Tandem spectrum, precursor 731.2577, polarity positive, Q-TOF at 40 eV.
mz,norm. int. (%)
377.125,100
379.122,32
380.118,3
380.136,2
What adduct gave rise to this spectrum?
[2M+Na]+
Which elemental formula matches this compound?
C17H23ClN2O4
